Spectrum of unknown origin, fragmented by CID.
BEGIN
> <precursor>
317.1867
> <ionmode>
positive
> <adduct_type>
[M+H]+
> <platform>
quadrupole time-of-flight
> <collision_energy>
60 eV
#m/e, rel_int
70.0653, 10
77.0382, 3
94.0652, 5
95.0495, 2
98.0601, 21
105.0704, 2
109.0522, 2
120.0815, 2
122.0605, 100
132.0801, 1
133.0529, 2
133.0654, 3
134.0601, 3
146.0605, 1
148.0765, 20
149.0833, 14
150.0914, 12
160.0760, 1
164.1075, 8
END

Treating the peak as [M+H]+ leaves a neutral of 317.1867 - 1.0073 = 316.1794 Da.
Entry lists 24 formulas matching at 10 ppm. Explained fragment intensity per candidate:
C18H24N2O3 +2.3 ppm, 99%
C11H21FN8O2 +7.2 ppm, 99%
C13H22F2N6O -9.1 ppm, 99%
Coverage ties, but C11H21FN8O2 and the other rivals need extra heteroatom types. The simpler C18H24N2O3 is right (+2.3 ppm; RDBE 8).
Reading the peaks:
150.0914 C9H12NO+, loss of C9H13NO2
149.0833 C9H11NO+, loss of C9H14NO2
148.0765 C9H10NO+, loss of C9H15NO2
122.0605 C7H8NO+, loss of C11H17NO2
98.0601 C5H8NO+, loss of C13H17NO2
We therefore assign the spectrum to CC(C)Oc1ccc2c(c1)CCCN2C(=O)C1CCCC(=O)N1, a compound of formula C18H24N2O3.
Heads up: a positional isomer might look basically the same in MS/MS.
